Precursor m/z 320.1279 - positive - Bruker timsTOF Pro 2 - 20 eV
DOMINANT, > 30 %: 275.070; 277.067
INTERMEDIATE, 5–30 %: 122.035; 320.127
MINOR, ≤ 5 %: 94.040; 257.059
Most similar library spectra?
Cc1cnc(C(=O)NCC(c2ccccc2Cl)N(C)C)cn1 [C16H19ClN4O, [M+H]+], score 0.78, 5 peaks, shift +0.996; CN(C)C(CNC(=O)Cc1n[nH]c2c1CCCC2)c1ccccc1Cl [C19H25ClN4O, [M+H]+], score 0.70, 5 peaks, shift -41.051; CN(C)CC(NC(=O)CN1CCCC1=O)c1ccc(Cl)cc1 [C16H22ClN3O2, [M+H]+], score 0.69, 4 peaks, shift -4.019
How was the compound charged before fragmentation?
[M+H]+
Candidate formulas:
C15H18ClN5O (+2.0 ppm), C17H18FNO4 (-4.3 ppm), C11H24Cl2FN3O2 (-7.3 ppm); 49 CHNOPSFCl formulas within 10 ppm
Proposed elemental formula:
C15H18ClN5O
Major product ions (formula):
275.070 C13H12ClN4O+; 122.035 C5H4N3O+; 94.040 C4H4N3+
Deduced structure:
c1cnc(C(=O)NCC(c2ccccc2Cl)N(C)C)c(N)n1
